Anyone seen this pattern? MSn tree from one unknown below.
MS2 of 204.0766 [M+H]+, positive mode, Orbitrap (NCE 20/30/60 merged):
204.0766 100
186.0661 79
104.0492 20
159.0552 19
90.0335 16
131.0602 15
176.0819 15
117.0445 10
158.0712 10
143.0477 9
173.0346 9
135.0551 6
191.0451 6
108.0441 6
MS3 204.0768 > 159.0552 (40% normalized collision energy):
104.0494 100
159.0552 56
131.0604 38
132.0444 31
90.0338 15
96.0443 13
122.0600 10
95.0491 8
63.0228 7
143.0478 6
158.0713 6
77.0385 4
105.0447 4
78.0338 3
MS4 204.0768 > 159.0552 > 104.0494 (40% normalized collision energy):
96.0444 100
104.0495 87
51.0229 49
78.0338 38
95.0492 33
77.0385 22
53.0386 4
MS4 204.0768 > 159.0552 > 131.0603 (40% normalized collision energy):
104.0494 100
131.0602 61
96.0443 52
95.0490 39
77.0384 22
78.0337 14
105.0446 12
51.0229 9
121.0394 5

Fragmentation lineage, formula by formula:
C10H10N3O2+ -(CH3NO)-> C9H7N2O+ -(C2HNO)-> C7H6N+
C10H10N3O2+ -(CH3NO)-> C9H7N2O+ -(CO)-> C8H7N2+
Based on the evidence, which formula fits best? C10H9N3O2
In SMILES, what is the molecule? Cn1cc(-c2ncccc2C(=O)O)cn1
